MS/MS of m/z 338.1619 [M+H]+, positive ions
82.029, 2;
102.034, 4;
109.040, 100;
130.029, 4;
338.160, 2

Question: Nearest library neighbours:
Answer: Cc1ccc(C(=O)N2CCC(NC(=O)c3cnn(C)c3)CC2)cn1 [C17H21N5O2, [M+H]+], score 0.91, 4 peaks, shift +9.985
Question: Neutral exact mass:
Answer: 337.1539
Question: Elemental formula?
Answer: C18H19N5O2
Question: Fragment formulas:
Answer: 130.029 C8H4NO+, 109.040 C5H5N2O+, 102.034 C7H4N+
Question: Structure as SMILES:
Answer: Cn1cc(C(=O)NC2CCN(C(=O)c3ccc(C#N)cc3)CC2)cn1
Question: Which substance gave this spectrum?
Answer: N-[1-(4-cyanobenzoyl)piperidin-4-yl]-1-methyl-1H-pyrazole-4-carboxamide
Question: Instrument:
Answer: Bruker timsTOF Pro 2
Question: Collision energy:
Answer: stepped 20/40/60 eV
Question: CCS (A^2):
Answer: 186.2
